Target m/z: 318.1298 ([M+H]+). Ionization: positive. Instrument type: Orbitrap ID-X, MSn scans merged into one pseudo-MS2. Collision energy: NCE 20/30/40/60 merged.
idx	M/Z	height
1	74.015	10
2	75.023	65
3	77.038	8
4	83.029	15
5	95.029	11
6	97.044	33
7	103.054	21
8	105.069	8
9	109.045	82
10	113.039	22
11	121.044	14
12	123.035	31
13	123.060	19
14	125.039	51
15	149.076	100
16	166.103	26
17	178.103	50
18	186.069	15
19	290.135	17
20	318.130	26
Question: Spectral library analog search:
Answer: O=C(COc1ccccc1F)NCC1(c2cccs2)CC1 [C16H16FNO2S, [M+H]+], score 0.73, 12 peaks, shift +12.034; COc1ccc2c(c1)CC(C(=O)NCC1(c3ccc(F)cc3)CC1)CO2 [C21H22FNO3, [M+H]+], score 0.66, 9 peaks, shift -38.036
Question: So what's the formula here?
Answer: C18H17F2NO2
Question: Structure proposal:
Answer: O=C(COc1ccc(F)cc1)NCC1(c2ccc(F)cc2)CC1
